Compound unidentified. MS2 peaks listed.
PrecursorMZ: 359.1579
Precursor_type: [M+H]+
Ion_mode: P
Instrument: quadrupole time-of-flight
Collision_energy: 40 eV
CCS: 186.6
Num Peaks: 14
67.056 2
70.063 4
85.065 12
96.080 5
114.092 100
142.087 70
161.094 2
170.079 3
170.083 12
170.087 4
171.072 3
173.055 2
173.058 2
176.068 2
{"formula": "C17H21F3N2O3", "smiles": "Cc1cc(C(F)(F)F)ccc1CNC(=O)CN1CCCCC(O)C1=O"}
